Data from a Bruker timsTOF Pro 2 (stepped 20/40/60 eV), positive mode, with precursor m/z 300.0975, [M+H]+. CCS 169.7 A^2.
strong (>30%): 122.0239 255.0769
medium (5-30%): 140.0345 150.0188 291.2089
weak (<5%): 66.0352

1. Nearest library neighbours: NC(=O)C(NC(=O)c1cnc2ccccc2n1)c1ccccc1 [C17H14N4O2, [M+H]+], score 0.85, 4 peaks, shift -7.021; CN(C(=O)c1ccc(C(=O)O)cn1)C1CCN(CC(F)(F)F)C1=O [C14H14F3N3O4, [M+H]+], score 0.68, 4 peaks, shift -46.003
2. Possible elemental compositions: C15H13N3O4 (-1.3 ppm), C12H14FN3O5 (-5.1 ppm), C11H9N9O2 (+7.7 ppm); 41 CHNOPSFCl formulas within 10 ppm
3. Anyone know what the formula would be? C15H13N3O4
4. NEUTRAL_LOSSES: CH3NO (formamide (or NH3 + CO)) to 255.0769
5. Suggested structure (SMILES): NC(=O)C(NC(=O)c1ccnc(C(=O)O)c1)c1ccccc1
